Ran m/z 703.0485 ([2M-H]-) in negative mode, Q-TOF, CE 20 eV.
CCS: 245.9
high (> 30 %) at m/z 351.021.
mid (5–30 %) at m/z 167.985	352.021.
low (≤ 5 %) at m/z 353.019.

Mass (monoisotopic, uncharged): 352.0276. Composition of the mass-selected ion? C22H21F6N8O4S4-. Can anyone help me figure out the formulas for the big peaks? 167.985 C3HF3N3S-. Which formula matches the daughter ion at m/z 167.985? C3HF3N3S-. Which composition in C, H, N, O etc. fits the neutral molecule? C11H11F3N4O2S2. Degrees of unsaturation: 7. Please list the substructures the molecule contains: alcohol, urea, thiophene, trifluoromethyl. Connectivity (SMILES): O=C(Nc1nnc(C(F)(F)F)s1)NC(CCO)c1cccs1.
